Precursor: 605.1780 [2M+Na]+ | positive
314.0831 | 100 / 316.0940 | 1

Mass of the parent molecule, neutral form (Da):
291.0943
Formula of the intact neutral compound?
C10H12F3N5O2
MS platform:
Bruker timsTOF Pro 2
Collision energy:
20 eV
CCS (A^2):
227.1
